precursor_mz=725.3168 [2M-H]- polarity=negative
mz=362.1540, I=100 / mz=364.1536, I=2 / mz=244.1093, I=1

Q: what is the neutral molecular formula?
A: C18H25N3O3S
Q: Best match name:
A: 1-cyclopentyl-N-[4-hydroxy-3-(methylsulfanyl)butan-2-yl]-2-oxo-2,3-dihydro-1H-1,3-benzodiazole-5-carboxamide
Q: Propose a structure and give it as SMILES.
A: CSC(CO)C(C)NC(=O)c1ccc2c(c1)[nH]c(=O)n2C1CCCC1
Q: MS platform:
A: Bruker timsTOF Pro 2
Q: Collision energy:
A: 40 eV
Q: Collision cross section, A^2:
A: 268.0
